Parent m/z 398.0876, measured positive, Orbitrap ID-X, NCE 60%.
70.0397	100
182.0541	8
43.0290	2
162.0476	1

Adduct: [M+H]+
Neutral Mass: 397.0805
Formula: C18H15ClF3N3O2
Precursor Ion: C18H16ClF3N3O2+
Fragments: 70.0397 C2H4N3+
Class: Benzenoids > Benzene and substituted derivatives > Diphenylethers
Smiles: C(C)(O)(Cn1cncn1)c1ccc(Oc2ccc(Cl)cc2)cc1C(F)(F)F
Name: Mefentrifluconazole
